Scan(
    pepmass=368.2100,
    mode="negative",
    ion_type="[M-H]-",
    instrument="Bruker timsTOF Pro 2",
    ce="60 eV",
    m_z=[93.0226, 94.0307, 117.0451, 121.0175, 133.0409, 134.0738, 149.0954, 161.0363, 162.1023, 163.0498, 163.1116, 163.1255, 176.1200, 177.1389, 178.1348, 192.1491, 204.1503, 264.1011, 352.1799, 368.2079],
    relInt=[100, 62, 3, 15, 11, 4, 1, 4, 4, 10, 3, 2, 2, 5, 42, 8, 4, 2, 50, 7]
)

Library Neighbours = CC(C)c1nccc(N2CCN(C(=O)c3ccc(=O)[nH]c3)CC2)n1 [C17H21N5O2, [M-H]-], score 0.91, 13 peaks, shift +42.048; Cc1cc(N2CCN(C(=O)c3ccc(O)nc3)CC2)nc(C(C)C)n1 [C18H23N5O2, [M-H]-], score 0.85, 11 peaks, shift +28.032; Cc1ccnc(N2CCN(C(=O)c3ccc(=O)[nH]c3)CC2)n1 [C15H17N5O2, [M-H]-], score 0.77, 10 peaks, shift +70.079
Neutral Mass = 369.2165
Formula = C20H27N5O2
Fragments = 352.1799 C19H22N5O2-, 178.1348 C10H16N3-, 94.0307 C5H4NO-
Groups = amide; pyridine; piperazine; pyrimidine
Smiles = CC(C)c1nc(C(C)C)cc(N2CCN(C(=O)c3ccc(=O)[nH]c3)CC2)n1
Name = 5-{4-[2,6-bis(propan-2-yl)pyrimidin-4-yl]piperazine-1-carbonyl}-1,2-dihydropyridin-2-one
